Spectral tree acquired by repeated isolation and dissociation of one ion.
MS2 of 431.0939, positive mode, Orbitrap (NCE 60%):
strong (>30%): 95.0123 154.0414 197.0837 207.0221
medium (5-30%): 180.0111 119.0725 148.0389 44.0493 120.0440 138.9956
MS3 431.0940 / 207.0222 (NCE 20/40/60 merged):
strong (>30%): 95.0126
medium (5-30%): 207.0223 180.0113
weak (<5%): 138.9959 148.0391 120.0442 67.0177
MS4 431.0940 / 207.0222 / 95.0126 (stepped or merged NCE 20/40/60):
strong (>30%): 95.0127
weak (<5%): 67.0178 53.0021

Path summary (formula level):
C20H20ClN4O3S+, minus C11H13ClN2O gives C9H7N2O2S+, minus C4H4N2S gives C5H3O2+
{"adduct": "[M+H]+", "formula": "C20H19ClN4O3S", "smiles": "n1c(CC(=O)N2CCN(c3cccc(Cl)c3)CC2)csc1NC(=O)c1ccco1"}
